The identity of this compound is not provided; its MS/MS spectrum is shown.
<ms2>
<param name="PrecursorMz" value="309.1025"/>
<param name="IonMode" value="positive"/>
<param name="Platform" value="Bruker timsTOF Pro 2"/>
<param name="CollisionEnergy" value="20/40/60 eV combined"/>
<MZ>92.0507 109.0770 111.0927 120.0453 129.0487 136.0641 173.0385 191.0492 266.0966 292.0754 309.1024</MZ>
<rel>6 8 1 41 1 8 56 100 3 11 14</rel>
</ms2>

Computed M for [M+H]+: 309.1025 - 1.0073 = 308.0952
Mass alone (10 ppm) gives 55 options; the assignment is C13H16N4O3S, error +3.0 ppm, RDBE 8.
The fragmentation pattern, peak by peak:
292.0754 C13H14N3O3S+, loss of ammonia (H3N)
173.0385 C6H9N2O2S+, loss of C7H8N2O
136.0641 C7H8N2O+, loss of C6H9N2O2S
120.0453 C7H6NO+, loss of C6H11N3O2S
109.0770 C6H9N2+, loss of C7H8N2O3S
Fragment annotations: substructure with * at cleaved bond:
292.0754 *C(=O)c1ccc(NS(=O)(=O)c2cn(CC)c(C)n2)cc1
173.0385 *S(=O)(=O)c1cn(CC)c(C)n1
136.0641 *Nc1ccc(C(N)=O)cc1
120.0453 *c1ccc(C(N)=O)cc1
Assigned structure CCn1cc(S(=O)(=O)Nc2ccc(C(N)=O)cc2)nc1C; molecular formula C13H16N4O3S.
